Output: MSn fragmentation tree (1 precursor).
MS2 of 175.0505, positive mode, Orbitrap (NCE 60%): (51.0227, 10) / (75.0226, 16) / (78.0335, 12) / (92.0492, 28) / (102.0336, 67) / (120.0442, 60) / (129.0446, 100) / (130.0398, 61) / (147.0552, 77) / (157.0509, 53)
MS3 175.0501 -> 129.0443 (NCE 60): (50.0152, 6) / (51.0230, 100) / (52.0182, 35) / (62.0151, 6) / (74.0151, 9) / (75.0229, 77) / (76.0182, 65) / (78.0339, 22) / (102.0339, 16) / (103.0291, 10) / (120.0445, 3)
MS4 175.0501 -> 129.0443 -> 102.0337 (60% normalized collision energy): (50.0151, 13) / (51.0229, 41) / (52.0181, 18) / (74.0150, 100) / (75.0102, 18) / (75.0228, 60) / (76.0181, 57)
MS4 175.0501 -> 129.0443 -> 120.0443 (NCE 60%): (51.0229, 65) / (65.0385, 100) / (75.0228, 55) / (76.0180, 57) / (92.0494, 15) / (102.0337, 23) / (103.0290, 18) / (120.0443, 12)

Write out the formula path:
C9H7N2O2+ -(CH2O2)-> C8H5N2+ -(CHN)-> C7H4N+
Adduct	[M+H]+
Formula	C9H6N2O2
Name	quinoxaline-5-carboxylic acid
Smiles	O=C(O)c1cccc2nccnc12
